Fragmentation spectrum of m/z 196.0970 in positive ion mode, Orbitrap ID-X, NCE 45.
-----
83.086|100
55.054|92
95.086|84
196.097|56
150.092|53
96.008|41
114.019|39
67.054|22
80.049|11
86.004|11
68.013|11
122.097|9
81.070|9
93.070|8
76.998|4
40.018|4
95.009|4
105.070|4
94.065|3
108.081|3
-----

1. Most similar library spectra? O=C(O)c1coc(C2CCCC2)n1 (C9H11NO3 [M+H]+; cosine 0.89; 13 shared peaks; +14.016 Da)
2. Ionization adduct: [M+H]+
3. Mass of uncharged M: 195.0895
4. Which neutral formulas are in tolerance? C10H13NO3 (+0.9 ppm), C8H15F2NS (+2.0 ppm), C7H14FNO4 (-4.9 ppm)
5. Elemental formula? C10H13NO3
6. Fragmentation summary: 150.092 C9H12NO+; 83.086 C6H11+; 55.054 C4H7+
7. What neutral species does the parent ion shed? CH2O2 (formic acid (or H2O + CO)) to 150.092
8. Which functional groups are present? carboxylic acid
9. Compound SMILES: O=C(O)c1coc(C2CCCCC2)n1
10. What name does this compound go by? 2-Cyclohexyl-oxazole-4-carboxylic acid
